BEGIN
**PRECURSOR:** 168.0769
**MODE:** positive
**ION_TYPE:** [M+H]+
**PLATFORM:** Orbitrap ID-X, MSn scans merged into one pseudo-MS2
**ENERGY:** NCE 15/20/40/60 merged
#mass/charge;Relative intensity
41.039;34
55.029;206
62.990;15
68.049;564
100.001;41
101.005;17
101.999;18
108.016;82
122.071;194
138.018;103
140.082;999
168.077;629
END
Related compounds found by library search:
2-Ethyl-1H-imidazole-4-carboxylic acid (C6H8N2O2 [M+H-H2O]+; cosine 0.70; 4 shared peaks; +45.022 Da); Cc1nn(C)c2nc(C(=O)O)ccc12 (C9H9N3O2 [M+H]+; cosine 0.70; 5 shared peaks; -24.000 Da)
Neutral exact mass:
167.0695
Which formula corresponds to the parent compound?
C7H9N3O2
Write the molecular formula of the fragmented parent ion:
C7H10N3O2+
Assign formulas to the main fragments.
140.082 C6H10N3O+; 122.071 C6H8N3+; 41.039 C3H5+
Annotation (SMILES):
O=C(O)Cc1nc(C2CC2)n[nH]1
